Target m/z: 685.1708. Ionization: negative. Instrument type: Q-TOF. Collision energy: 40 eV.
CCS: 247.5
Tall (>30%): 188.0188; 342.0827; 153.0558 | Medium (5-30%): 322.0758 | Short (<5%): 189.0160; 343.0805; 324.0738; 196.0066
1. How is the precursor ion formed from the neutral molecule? [2M-H]-
2. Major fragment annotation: 322.0758 C15H16NO5S-; 188.0188 C7H7FNO2S-; 153.0558 C8H9O3-
3. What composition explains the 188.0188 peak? C7H7FNO2S-
4. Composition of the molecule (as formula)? C15H18FNO5S
5. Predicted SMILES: CS(=O)(=O)c1ccc(F)c(NC(=O)CC2(C(=O)O)CCCC2)c1
